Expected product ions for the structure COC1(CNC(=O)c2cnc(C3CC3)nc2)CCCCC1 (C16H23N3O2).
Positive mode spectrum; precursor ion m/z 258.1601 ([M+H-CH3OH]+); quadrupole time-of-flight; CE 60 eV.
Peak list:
# Moderate (5-30%)
68.051 [C4H6N+],77.039 [C6H5+],79.054 [C6H7+],91.043 [C6H5N+],93.071 [C7H9+],95.086 [C7H11+],103.030 [C6H3N2+],147.056 [C8H7N2O+]
# Major (30-100%)
92.050,93.046 [C5H5N2+],118.054 [C7H6N2+],119.061 [C7H7N2+]
